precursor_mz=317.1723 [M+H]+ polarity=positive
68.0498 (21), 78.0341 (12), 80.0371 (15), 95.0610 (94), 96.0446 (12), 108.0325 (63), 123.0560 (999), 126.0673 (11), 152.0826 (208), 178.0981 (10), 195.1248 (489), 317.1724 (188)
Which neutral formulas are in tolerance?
C15H20N6O2 (+0.8 ppm), C17H26F2OS (-7.0 ppm), C13H19F3N6 (+8.5 ppm); 31 CHNOPSFCl formulas within 10 ppm
Determine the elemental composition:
C15H20N6O2
Top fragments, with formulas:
195.1248 C9H15N4O+; 152.0826 C7H10N3O+; 123.0560 C6H7N2O+; 95.0610 C5H7N2+
Predicted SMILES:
CCc1[nH]ncc1C(=O)N1CCN(c2nccc(OC)n2)CC1
MS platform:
Bruker timsTOF Pro 2
CE:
stepped 20/40/60 eV
CCS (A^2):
174.6
